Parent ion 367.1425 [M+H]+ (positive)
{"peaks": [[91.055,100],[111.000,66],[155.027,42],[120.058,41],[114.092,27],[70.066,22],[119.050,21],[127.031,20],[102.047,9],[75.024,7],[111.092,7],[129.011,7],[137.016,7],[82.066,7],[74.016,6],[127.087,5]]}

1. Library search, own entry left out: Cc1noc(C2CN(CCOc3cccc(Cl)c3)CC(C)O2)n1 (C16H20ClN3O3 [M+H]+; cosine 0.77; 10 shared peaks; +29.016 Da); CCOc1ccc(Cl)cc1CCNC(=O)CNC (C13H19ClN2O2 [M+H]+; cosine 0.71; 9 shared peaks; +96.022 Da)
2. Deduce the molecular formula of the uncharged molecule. C18H23ClN2O4
3. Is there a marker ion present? 70.066 = pyrrolinium (proline/pyrrolidine immonium)
4. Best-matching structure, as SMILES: CC(Oc1ccccc1Cl)C(=O)NC1CCN(C2CCOCC2)C1=O
5. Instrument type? Bruker timsTOF Pro 2
6. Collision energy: 60 eV
7. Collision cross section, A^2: 187.4
